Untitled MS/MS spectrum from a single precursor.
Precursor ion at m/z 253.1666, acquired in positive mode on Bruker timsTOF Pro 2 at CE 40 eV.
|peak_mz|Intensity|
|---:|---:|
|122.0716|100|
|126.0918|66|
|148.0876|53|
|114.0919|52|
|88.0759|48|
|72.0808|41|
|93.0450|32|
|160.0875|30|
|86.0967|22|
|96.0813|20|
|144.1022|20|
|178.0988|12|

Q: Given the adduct [M+H]+, what is the neutral mass? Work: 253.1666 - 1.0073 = 252.1593 Da.
6 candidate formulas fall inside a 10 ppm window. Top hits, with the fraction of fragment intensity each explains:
C9H21FN4O3 -1.8 ppm, 50%
C12H20N4O2 +2.8 ppm, 94%
C10H25N2O3P -3.8 ppm, 76%
C11H25ClN2O2 -4.5 ppm, 56%
C7H21ClN8 +6.2 ppm, 46%
Most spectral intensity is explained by C12H20N4O2; it sits at +2.8 ppm with RDBE 5.
Product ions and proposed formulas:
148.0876 C8H10N3+, loss of C4H11NO2
126.0918 C7H12NO+, loss of C5H9N3O
122.0716 C6H8N3+, loss of C6H13NO2
114.0919 C6H12NO+, loss of C6H9N3O
88.0759 C4H10NO+, loss of C8H11N3O
What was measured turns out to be N(CC1(CO)COCCN1C)c1ncc(C)cn1, i.e. C12H20N4O2.
